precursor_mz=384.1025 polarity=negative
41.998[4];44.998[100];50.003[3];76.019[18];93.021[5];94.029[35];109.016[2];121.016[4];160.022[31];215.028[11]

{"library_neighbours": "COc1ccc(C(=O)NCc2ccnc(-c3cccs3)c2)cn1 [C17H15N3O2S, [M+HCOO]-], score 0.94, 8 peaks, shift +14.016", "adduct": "[M+HCOO]-", "neutral_mass": "339.1041", "candidate_formulas": "C18H17N3O2S (+0.4 ppm), C12H22ClF4NOS (-1.1 ppm), C15H21ClF3NS (+2.3 ppm), C13H18ClN7S (+3.0 ppm); 40 CHNOPSFCl formulas within 5 ppm", "formula": "C18H17N3O2S", "diagnostic_ions": "41.998 = cyanate", "smiles": "CCOc1ccc(C(=O)NCc2cncc(-c3cccs3)c2)cn1", "instrument": "Orbitrap ID-X", "collision_energy": "NCE 60"}
